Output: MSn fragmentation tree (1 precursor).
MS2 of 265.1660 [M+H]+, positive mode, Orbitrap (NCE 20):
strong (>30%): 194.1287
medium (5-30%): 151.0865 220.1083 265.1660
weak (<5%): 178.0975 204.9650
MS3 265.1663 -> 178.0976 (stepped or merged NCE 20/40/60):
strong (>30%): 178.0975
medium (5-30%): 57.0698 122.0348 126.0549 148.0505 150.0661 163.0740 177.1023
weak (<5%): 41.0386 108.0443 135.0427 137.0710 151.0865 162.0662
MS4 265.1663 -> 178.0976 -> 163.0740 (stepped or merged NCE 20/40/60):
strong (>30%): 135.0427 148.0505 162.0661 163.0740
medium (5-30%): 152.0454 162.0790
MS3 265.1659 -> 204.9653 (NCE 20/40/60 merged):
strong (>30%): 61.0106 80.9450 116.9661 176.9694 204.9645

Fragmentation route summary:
C13H21N4O2+ -(C4H9NO)-> C9H12N3O+ -(CH3)-> C8H9N3O+
1. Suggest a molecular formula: C13H20N4O2
2. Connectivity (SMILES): CCNC(=O)N1CCN(c2cc(OC)ccn2)CC1
